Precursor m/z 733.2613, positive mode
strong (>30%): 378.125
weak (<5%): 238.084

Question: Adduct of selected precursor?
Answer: [2M+Na]+
Question: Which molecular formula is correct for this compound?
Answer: C19H21N3O2S
Question: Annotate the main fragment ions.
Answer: 378.125 C19H21N3NaO2S+
Question: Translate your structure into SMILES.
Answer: O=C(Nc1nc(C2CC2)cs1)C1CCCN(C(=O)c2ccccc2)C1
Question: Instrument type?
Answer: Bruker timsTOF Pro 2
Question: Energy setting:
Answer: 20/40/60 eV combined
Question: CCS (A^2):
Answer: 257.0
